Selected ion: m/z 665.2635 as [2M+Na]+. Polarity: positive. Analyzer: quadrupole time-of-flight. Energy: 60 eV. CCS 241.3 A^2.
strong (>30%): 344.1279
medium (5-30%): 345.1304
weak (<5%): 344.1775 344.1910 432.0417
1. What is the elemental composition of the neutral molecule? C17H20FNO4
